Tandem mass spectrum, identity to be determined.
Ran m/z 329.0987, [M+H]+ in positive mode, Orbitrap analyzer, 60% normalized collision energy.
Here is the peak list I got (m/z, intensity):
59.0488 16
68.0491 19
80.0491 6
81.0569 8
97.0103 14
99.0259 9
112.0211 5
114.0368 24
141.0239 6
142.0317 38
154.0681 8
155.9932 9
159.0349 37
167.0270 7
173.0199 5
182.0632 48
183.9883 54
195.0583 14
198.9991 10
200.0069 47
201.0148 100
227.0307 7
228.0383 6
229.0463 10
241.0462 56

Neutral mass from [M+H]+: 329.0987 - 1.0073 = 328.0914 Da.
How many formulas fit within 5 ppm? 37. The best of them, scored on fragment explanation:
C14H20N2O3S2 -0.3 ppm, 100%
C10H16F3N4O3P +0.6 ppm, 57%
C10H17FN2O9 -1.2 ppm, 63%
C9H21ClN6OS2 +2.3 ppm, 54%
C8H21N6O2PS2 +2.8 ppm, 87%
The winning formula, C14H20N2O3S2, shows a -0.3 ppm deviation and RDBE 6.
Identify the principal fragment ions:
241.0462 C10H13N2OS2+, loss of C4H8O2
229.0463 C9H13N2OS2+, loss of C5H8O2
201.0148 C7H9N2OS2+, loss of C7H12O2
200.0069 C7H8N2OS2+, loss of C7H13O2
198.9991 C7H7N2OS2+, loss of C7H14O2
195.0583 C9H11N2OS+, loss of C5H10O2S
183.9883 C7H6NOS2+, loss of C7H15NO2
97.0103 C5H5S+, loss of C9H16N2O3S
59.0488 C3H7O+, loss of C11H14N2O2S2
Annotation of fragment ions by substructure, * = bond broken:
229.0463 *Sc1nc2c(c(=O)n1CC)SC(C)C2
201.0148 *Sc1nc2c(c(=O)n1*)SC(C)C2
200.0069 *Sc1nc2c(c(=O)n1*)SC(C)C2
198.9991 *Sc1nc2c(c(=O)n1*)SC(C)C2
Everything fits CCC(Sc1nc2c(c(=O)n1CC)SC(C)C2)C(=O)OC, a C14H20N2O3S2 molecule.
